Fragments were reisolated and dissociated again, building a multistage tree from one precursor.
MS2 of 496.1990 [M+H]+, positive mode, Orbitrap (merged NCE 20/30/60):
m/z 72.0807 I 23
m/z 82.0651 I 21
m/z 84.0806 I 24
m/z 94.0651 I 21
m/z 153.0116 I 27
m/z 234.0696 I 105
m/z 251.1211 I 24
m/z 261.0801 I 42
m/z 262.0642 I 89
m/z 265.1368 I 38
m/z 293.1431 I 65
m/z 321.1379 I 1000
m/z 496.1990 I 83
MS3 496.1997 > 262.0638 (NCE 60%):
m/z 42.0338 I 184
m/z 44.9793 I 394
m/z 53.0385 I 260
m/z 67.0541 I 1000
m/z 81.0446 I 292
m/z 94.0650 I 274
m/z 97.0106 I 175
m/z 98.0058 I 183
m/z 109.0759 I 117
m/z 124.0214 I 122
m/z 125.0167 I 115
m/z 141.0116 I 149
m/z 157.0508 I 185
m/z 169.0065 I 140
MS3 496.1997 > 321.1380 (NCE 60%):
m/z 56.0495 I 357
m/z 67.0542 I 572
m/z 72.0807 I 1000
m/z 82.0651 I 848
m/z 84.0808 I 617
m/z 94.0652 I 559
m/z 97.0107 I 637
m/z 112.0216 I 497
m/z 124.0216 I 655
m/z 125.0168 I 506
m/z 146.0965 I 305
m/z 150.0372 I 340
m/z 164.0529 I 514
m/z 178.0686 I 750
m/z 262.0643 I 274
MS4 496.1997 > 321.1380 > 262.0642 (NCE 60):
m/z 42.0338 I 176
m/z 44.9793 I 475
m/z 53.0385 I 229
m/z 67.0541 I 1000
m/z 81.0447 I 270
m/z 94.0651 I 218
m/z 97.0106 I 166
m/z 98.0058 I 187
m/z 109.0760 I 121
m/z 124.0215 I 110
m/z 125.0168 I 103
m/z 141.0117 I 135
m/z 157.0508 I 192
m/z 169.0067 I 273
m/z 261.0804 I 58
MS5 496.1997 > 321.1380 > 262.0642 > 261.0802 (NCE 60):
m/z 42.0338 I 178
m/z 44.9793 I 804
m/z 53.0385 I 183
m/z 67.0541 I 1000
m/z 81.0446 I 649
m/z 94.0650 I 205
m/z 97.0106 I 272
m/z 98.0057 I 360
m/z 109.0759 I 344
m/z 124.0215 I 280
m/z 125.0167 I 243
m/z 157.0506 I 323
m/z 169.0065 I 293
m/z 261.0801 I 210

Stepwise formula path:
C23H29F3N5O2S+ -(C11H17F3N2)-> C12H12N3O2S+
C23H29F3N5O2S+ -(C8H8F3N)-> C15H21N4O2S+ -(C3H9N)-> C12H12N3O2S+
What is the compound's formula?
C23H28F3N5O2S
Give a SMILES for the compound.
CCCNC(=O)C1CCCN(c2ccc(SCC(=O)NCc3ccc(C(F)(F)F)cc3)nn2)C1
